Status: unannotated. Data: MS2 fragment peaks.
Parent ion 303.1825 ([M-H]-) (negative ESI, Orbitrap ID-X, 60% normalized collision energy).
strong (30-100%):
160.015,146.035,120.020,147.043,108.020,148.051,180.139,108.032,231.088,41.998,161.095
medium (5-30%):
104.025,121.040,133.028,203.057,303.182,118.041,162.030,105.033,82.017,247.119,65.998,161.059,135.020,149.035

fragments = 160.015 C7H2N3O2-; 147.043 C7H5N3O-; 146.035 C7H4N3O-
formula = C16H24N4O2
rdbe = 7
groups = amide, pyrazole
smiles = Cc1nn2cc[nH]c(=O)c2c1C(=O)N(CC(C)C)CC(C)C
